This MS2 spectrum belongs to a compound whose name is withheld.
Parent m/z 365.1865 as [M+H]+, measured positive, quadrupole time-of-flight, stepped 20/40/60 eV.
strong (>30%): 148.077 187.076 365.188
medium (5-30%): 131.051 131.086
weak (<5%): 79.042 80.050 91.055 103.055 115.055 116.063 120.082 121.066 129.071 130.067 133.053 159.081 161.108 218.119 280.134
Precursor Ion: C22H25N2O3+
Formula: C22H24N2O3
Rdbe: 12
Groups: amide, benzene ring, pyridine, furan
Name: N,3,4,7-tetramethyl-N-[(2R,3S)-2-(pyridin-3-yl)oxolan-3-yl]-1-benzofuran-2-carboxamide
Smiles: Cc1ccc(C)c2c(C)c(C(=O)N(C)C3CCOC3c3cccnc3)oc12
